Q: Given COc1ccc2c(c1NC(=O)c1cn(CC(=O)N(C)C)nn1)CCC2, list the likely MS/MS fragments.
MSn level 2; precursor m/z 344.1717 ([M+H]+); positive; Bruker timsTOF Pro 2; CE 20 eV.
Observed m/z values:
strong (>30%): 153.066 229.098 301.143 86.061 [C4H8NO+] 243.114
medium (5-30%): 344.172 [C17H22N5O3+] 115.087 213.103 127.087 285.148 164.108 [C10H14NO+] 125.072 214.088
weak (<5%): 326.162 [C17H20N5O2+] 162.092 [C10H12NO+] 298.157
